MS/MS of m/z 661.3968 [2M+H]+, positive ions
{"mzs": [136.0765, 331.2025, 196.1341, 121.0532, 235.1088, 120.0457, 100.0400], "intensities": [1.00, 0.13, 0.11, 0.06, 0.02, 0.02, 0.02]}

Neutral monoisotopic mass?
330.1943
Give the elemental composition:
C19H26N2O3
Q: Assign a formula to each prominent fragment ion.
331.2025 C19H27N2O3+; 196.1341 C11H18NO2+; 136.0765 C8H10NO+
Translate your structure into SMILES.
COc1ccccc1N1CC(C(=O)NC2CCC(C)CC2)CC1=O
MS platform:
Bruker timsTOF Pro 2
CE:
60 eV
Collision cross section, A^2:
266.0
